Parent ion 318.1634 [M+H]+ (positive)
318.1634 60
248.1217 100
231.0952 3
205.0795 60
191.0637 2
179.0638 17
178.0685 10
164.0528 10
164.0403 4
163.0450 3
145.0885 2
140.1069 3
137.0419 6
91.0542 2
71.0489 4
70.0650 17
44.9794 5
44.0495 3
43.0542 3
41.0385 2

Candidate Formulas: C17H23N3OS (-0.2 ppm), C15H25FNO3P (+1.6 ppm), C11H26Cl2FN5 (+3.8 ppm), C12H18F3N7 (-4.6 ppm), C10H20FN9S (+4.7 ppm); 14 CHNOPSFCl formulas within 5 ppm
Formula: C17H23N3OS
Precursor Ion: C17H24N3OS+
Fragments: 248.1217 C13H18N3S+; 205.0795 C11H13N2S+; 179.0638 C9H11N2S+
Smiles: N1(C(=O)CCC)CCN(c2nc3cc(C)cc(C)c3s2)CC1
Instrument: Orbitrap ID-X, MSn scans merged into one pseudo-MS2
Collision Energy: stepped or merged NCE 20/40/45/60
